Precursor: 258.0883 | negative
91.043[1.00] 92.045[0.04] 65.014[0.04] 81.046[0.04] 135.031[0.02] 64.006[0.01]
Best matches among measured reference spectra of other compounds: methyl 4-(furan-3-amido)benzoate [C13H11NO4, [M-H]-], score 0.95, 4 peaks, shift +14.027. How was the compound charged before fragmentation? [M-H]-. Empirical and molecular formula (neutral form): C13H13N3O3. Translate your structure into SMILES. COC(=O)c1cccc(NC(=O)c2cnn(C)c2)c1. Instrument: Bruker timsTOF Pro 2. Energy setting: 60 eV. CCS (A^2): 165.0.
